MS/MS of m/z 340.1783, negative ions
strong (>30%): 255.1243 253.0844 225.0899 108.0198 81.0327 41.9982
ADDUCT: [M-H]-
CANDIDATE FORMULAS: C18H23N5O2 (+1.2 ppm), C12H29Cl2N7 (-1.7 ppm), C15H27ClF3N3 (+3.0 ppm); 16 CHNOPSFCl formulas within 5 ppm
FORMULA: C18H23N5O2
SMILES: N(C)Cc1c(C)cc(C(=O)Nc2cn[nH]c2C(=O)NC2CC2)cc1C
INSTRUMENT: Orbitrap ID-X
COLLISION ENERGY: 60% (normalized)
